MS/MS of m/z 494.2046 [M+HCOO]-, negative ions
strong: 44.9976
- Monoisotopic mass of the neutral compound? 449.2063
- Candidate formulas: C24H27N5O4 (+0.2 ppm), C16H37ClFN5O2S2 (+0.6 ppm), C14H33F2N7O3S2 (+2.1 ppm), C19H27F4N5O3 (+3.1 ppm), C19H36ClN5OS2 (+3.2 ppm); 72 CHNOPSFCl formulas within 5 ppm
- what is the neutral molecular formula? C24H27N5O4
- Functional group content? amide, methoxy, benzene ring, pyrimidine
- Give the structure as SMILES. CCC(C)NC(=O)CCn1c(=O)c2ccccc2n2c(=O)n(Cc3cccc(OC)c3)nc12
- Instrument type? Orbitrap ID-X
- Collision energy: NCE 20%
